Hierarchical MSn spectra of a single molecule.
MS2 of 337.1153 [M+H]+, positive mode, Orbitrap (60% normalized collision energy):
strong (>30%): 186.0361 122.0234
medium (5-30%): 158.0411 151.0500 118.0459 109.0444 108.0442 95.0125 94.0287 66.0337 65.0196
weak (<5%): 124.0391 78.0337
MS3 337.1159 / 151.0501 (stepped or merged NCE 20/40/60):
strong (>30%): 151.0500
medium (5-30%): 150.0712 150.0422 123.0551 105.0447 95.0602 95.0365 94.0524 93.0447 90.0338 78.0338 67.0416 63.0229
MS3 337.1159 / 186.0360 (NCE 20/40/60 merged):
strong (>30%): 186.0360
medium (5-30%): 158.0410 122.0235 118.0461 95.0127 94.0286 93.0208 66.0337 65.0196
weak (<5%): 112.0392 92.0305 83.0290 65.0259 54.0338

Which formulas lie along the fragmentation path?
C17H16F3N2O2+, minus C10H9F3 gives C7H7N2O2+
C17H16F3N2O2+, minus C9H10FN gives C8H6F2NO2+
Q: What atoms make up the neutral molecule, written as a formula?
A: C17H15F3N2O2
Q: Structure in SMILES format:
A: O=C(c1ccc(OCC(F)F)nc1)N1CCC1c1cccc(F)c1
